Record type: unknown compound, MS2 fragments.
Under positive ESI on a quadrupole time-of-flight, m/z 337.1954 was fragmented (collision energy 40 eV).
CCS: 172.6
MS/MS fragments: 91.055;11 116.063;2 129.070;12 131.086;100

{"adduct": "[M+H]+", "formula": "C18H28N2O2S", "smiles": "CN(C1CCCCC1)S(=O)(=O)N(C)C1CCc2ccccc2C1"}
